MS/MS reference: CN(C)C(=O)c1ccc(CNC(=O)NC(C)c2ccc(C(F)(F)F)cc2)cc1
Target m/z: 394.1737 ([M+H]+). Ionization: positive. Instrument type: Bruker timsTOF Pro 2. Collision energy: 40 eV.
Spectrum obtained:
intense, above 30% of base peak: 134.0971,162.0920,170.0784,173.0580 [C9H8F3+],205.0979 [C11H13N2O2+] | moderate, 5-30%: 105.0703 [C8H9+],131.0493 [C9H7O+],133.0452 [C9H6F+],150.0920,153.0516 [C9H7F2+],155.0547,160.0399 [C9H6NO2+],177.0659 [C9H9N2O2+],221.1088,374.1667 [C20H22F2N3O2+] | faint, below 5%: 72.0446 [C3H6NO+],91.0543 [C7H7+],105.0338 [C7H5O+],118.0415,195.1299
